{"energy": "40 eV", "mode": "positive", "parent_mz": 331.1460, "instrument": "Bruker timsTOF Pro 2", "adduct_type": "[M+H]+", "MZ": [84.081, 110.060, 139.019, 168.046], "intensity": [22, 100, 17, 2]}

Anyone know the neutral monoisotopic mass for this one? 330.1380
Ion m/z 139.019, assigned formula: C7H4FO2+
Neutral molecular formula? C18H19FN2O3
Degree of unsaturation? 10
List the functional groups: amide; phenol; benzene ring; pyridine; piperidine; aryl fluoride
Annotated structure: Cc1cnccc1OC1CCN(C(=O)c2c(O)cccc2F)CC1
